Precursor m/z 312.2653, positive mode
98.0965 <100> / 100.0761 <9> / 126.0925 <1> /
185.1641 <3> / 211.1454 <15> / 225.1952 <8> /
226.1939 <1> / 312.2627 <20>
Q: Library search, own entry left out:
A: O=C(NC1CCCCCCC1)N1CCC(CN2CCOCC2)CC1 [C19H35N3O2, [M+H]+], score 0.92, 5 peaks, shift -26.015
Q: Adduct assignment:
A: [M+H]+
Q: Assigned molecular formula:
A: C17H33N3O2
Q: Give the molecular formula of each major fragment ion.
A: 225.1952 C13H25N2O+, 100.0761 C5H10NO+, 98.0965 C6H12N+
Q: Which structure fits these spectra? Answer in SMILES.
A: CCC(CC)CNC(=O)N1CCC(CN2CCOCC2)CC1
Q: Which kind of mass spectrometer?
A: Bruker timsTOF Pro 2
Q: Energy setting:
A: stepped 20/40/60 eV
Q: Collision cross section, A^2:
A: 177.5
